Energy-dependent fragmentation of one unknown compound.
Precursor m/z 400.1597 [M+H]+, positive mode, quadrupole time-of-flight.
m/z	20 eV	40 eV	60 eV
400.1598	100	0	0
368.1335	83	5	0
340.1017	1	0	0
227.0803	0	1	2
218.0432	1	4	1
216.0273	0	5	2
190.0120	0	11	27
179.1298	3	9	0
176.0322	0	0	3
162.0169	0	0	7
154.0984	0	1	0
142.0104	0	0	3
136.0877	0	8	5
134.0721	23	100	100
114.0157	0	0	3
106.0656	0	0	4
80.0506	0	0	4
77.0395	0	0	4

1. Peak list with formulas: 368.1335 C16H17F3N5O2+; 190.0120 C7H3F3NO2+
2. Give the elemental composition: C17H20F3N5O3
3. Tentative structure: COCc1nc2n(n1)CC(NC(=O)c1ccc(C(F)(F)F)nc1OCC)CC2
